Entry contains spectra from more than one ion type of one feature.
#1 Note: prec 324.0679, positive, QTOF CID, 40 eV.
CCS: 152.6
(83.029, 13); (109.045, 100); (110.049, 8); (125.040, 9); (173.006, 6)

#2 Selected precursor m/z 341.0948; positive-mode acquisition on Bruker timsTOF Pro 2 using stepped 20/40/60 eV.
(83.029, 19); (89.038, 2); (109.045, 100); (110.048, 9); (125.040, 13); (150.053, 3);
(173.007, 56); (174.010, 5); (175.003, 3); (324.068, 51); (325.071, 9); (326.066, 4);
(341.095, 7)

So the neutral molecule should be 340.0872 from 324.0679 as [M+H-NH3]+, 340.0875 from 341.0948 as [M+H]+.
- From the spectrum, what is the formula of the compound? C13H16F4N2O2S
- Fragmentation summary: from the [M+H-NH3]+ precursor, 109.045 C7H6F+
- Identified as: 1-(2-fluoro-3-methylbenzenesulfonyl)-6-(trifluoromethyl)piperidin-3-amine
- Proposed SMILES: Cc1cccc(S(=O)(=O)N2CC(N)CCC2C(F)(F)F)c1F
